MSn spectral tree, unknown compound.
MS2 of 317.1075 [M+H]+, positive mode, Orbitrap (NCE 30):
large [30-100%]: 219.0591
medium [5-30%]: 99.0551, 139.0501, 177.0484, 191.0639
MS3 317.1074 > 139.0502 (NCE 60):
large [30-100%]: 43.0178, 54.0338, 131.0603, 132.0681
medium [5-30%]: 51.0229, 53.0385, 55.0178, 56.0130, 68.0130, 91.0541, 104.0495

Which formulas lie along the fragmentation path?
C15H17N4O2S+ -(C9H10N2S)-> C6H7N2O2+
1. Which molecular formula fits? C15H16N4O2S
2. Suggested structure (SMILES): Cc1cc(NC(=O)CSc2nc3cc(C)c(C)cc3[nH]2)no1
